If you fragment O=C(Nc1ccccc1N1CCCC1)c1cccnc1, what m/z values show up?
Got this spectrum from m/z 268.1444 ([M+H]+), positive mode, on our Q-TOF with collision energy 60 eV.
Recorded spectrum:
strong (30-100%):
78.034 [C5H4N+],119.062 [C7H7N2+]
medium (5-30%):
92.050 [C6H6N+],106.029 [C6H4NO+],130.066 [C9H8N+],131.061 [C8H7N2+],132.069 [C8H8N2+],133.077 [C8H9N2+],144.081 [C10H10N+],157.077 [C10H9N2+],161.108 [C10H13N2+],208.087 [C13H10N3+]
weak (0-5%):
77.040 [C6H5+],93.058 [C6H7N+],104.050 [C7H6N+],117.058 [C8H7N+],156.068 [C10H8N2+],207.080,220.088 [C14H10N3+]
